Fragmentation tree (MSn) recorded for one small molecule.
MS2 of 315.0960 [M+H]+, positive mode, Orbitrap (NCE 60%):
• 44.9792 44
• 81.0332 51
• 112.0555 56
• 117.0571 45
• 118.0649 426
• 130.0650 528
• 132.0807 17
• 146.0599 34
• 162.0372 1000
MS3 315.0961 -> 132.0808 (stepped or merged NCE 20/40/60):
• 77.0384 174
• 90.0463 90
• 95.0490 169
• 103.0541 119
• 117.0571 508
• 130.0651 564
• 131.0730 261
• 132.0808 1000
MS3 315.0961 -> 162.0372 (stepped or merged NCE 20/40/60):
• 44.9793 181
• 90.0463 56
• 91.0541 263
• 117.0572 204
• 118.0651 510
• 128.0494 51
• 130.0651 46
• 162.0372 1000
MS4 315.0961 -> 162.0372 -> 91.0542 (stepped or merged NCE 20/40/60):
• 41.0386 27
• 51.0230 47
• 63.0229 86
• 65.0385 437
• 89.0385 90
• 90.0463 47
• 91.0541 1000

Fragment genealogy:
C17H16FN2OS+ -(C8H6FNOS)-> C9H10N+
C17H16FN2OS+ -(C8H8FNO)-> C9H8NS+
{"formula": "C17H15FN2OS", "smiles": "Cc1[nH]c2ccccc2c1SCC(=O)Nc1ccc(F)cc1"}
